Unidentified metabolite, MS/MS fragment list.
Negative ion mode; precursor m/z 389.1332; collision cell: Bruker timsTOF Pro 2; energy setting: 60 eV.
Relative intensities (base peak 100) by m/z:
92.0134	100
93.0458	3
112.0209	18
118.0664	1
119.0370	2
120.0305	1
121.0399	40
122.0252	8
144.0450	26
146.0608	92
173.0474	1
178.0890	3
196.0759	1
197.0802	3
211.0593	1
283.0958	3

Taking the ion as [M+HCOO]-, the neutral mass is 389.1332 - 44.9982 = 344.1350 Da.
Elemental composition C16H19F3N2O3 (+0.6 ppm, RDBE 7), picked from 71 formulas within 10 ppm.
The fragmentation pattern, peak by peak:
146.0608 C9H8NO-, loss of C8H12F3NO4
144.0450 C9H6NO-, loss of C8H14F3NO4
122.0252 C6H4NO2-, loss of C11H16F3NO3
121.0399 C6H5N2O-, loss of C11H15F3O4
112.0209 C5H3FNO-, loss of C12H17F2NO4
92.0134 C5H2NO-, loss of C12H18F3NO4
Identified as c1(OC)ccccc1CCC(=O)N1CC(C(N)=O)C(C(F)(F)F)C1 (molecular formula C16H19F3N2O3).
